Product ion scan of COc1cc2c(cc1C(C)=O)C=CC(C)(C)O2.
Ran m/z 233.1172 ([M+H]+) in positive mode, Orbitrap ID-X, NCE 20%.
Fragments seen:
big peaks (above 30% of base peak) | 233.118 [C14H17O3+]
mid-size peaks (5-30%) | 191.107 [C12H15O2+], 215.107 [C14H15O2+]
small peaks (below 5%) | 43.018 [C2H3O+]
